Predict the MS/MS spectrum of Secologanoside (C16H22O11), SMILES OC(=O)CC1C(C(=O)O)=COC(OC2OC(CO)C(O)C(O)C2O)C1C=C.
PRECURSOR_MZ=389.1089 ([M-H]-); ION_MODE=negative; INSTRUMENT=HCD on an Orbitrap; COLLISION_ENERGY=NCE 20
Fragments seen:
59.014 93
69.034 23
71.014 20
89.024 43
101.024 35
113.024 17
119.035 27
121.030 7
121.066 67
139.004 9
165.056 52
179.056 8
183.066 29
209.045 39
345.117 52
389.106 100
